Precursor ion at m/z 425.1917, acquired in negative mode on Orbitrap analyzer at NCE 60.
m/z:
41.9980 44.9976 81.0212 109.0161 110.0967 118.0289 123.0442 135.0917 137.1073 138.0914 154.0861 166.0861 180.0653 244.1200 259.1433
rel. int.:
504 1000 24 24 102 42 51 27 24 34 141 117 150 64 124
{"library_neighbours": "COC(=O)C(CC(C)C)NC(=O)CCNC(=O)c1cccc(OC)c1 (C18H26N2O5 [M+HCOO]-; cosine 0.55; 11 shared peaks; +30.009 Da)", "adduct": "[M+HCOO]-", "candidate_formulas": "C18H23F3N6 (-0.3 ppm), C15H30ClFN6S (+2.6 ppm), C19H28N2O6 (-3.3 ppm), C23H28N2OS (+3.3 ppm); 29 CHNOPSFCl formulas within 5 ppm", "formula": "C19H28N2O6", "diagnostic_ions": "41.9980 = cyanate", "groups": "ester, amide, methoxy, benzene ring", "smiles": "COC(=O)C(CC(C)C)NC(=O)CCNC(=O)c1ccc(OC)c(OC)c1"}
